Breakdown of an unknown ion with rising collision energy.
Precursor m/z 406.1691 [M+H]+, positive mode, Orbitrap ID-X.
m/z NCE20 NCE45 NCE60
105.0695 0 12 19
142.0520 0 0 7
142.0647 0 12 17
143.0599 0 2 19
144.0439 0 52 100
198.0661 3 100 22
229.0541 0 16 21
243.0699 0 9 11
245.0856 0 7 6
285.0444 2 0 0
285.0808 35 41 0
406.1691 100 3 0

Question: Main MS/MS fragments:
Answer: 285.0808 C14H13N4OS+; 243.0699 C12H11N4S+; 229.0541 C11H9N4S+; 142.0647 C10H8N+; 105.0695 C8H9+
Question: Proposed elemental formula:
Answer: C22H23N5OS
Question: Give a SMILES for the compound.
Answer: CCn1c(SCC(=O)NCCc2ccccc2)nnc1-c1c[nH]c2ccccc12
